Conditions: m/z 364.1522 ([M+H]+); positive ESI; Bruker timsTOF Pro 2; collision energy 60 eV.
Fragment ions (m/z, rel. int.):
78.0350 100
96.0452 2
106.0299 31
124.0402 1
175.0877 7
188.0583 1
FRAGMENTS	175.0877 C10H11N2O+; 106.0299 C6H4NO+; 78.0350 C5H4N+
FORMULA	C18H17N7O2
GROUPS	amide, pyridine, pyrrolidine, pyrazole, pyrimidine
SMILES	O=C(Nc1cnn(-c2ncccn2)c1)C1CCCN1C(=O)c1ccccn1
